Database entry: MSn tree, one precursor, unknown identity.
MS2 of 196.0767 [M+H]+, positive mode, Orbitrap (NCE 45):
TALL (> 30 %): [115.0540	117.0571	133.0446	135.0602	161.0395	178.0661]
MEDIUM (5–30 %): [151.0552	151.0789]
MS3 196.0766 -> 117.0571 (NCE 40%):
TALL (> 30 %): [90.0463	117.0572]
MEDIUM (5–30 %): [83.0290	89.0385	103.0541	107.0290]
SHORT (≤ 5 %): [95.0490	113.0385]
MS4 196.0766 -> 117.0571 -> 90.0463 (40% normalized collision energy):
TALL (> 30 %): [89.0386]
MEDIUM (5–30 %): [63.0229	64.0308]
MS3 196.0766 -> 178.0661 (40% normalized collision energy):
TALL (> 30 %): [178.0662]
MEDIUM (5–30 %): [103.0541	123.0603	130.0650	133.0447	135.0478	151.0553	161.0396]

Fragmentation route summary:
C10H11FNO2+ -(C2H4FO2)-> C8H7N+ -(CHN)-> C7H6+
C10H11FNO2+ -(H2O)-> C10H9FNO+
What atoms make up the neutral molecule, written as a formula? C10H10FNO2
Which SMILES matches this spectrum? O=C(O)c1cc(F)cc2c1CNCC2
